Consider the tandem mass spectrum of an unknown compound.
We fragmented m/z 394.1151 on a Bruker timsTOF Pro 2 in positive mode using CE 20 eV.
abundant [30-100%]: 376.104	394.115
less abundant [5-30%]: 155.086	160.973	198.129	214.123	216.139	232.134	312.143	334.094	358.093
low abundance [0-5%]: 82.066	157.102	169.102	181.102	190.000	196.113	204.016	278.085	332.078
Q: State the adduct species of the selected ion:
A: [M+H]+
Q: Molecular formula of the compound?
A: C19H23NO4S2
Q: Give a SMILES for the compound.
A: Cc1ccsc1S(=O)(=O)N1CCC(C(CC(=O)O)c2ccccc2)CC1
